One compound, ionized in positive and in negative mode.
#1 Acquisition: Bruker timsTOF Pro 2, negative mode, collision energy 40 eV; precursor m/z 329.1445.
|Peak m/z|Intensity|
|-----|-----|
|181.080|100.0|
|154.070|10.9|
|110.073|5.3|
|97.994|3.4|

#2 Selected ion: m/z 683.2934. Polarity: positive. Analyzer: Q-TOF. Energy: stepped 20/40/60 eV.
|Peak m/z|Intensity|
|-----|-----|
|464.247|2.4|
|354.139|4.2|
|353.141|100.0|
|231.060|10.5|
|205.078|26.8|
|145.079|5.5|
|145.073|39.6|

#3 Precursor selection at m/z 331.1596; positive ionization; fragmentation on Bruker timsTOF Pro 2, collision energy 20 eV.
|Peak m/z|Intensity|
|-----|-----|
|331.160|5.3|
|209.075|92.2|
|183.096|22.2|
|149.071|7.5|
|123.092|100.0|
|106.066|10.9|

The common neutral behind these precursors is 330.1518 from 329.1445 as [M-H]-, 330.1521 from 683.2934 as [2M+Na]+, 330.1523 from 331.1596 as [M+H]+.
Question: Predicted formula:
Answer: C17H22N4OS
Question: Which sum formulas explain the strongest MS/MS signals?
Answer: from the [M+H]+ precursor, 209.075 C10H13N2OS+; 183.096 C9H15N2S+; 149.071 C8H9N2O+; 123.092 C7H11N2+; 106.066 C7H8N+
Question: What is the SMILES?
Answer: O=C(NCCc1ccccn1)Nc1nc2c(s1)CCCCCC2
